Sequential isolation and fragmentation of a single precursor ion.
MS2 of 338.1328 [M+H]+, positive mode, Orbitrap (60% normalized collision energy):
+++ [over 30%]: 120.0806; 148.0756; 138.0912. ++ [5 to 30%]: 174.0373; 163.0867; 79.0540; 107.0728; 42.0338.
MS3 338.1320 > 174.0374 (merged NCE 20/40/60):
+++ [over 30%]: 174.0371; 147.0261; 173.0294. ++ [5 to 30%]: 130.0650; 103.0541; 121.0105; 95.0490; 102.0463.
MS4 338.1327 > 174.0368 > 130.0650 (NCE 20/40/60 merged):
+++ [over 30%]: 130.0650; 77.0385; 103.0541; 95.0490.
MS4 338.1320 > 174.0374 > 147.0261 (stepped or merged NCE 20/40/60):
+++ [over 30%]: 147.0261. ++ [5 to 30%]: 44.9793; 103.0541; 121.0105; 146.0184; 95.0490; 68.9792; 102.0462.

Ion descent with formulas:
C19H20N3OS+ -(C9H12N2O)-> C10H8NS+ -(CS)-> C9H8N+
C19H20N3OS+ -(C9H12N2O)-> C10H8NS+ -(CHN)-> C9H7S+
Elemental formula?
C19H19N3OS
What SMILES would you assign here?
CN(C)c1cccc(C(=O)NCc2cncc(-c3cccs3)c2)c1
